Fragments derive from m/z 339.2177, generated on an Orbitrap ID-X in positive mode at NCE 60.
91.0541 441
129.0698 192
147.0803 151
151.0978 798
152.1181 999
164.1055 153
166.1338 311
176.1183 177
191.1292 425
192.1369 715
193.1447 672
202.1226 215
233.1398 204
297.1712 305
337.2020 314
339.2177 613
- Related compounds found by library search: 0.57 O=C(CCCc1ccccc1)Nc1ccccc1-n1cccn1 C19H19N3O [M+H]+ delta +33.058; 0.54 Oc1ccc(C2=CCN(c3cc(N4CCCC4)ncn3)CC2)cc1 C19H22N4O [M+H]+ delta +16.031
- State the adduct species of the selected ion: [M+H]+
- Formula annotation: C20H26N4O
- Ion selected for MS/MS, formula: C20H27N4O+
- Structurally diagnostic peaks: 91.0541 = benzyl/tropylium
- Which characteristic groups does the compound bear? amide; benzene ring; pyrrolidine; pyrimidine
- Structure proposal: Cc1nc(N2CCCC2)nc(C)c1NC(=O)CCCc1ccccc1
